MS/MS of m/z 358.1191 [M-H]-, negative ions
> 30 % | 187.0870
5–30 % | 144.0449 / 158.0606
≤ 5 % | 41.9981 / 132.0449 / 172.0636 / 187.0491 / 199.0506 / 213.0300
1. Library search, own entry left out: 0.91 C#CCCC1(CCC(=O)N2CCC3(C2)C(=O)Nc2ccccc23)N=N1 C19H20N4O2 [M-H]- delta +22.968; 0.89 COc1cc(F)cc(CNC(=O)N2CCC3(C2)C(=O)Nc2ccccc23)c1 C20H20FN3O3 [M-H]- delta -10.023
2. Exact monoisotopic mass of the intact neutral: 359.1270
3. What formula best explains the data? C21H17N3O3
4. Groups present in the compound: amide, lactam, benzene ring, pyridine, pyrrolidine
5. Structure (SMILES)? O=C(c1c[nH]c(=O)c2ccccc12)N1CCC2(C1)C(=O)Nc1ccccc12
6. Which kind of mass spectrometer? Orbitrap ID-X
7. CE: 45% (normalized)
